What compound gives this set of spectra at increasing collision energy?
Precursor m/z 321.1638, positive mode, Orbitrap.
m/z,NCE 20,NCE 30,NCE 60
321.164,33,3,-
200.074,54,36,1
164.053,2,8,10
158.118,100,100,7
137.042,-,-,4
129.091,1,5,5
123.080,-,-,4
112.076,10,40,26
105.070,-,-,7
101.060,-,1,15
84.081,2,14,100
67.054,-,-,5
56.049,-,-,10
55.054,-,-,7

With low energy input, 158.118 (C8H16NO2+) is the prominent product ion; with high energy input, 84.081 (C5H10N+) is.
{"adduct": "[M+H]+", "formula": "C17H24N2O2S", "smiles": "CCOC(=O)C1CCCN(C(=S)Nc2cc(C)cc(C)c2)C1"}
